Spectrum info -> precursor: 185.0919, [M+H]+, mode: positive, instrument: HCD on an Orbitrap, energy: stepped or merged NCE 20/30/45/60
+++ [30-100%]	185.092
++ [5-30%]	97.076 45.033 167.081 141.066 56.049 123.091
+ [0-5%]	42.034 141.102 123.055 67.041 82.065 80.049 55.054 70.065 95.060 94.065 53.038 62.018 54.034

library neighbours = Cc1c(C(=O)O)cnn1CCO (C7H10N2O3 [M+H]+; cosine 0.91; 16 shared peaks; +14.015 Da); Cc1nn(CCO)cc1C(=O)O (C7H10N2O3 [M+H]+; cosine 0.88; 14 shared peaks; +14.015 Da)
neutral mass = 184.0848
candidate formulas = C6H14F2N2S (+0.3 ppm), C8H12N2O3 (-0.9 ppm)
formula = C8H12N2O3
precursor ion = C8H13N2O3+
smiles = OC(=O)c1c(C)nn(CCO)c1C
name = 1-(2-hydroxyethyl)-3,5-dimethyl-1H-pyrazole-4-carboxylic acid
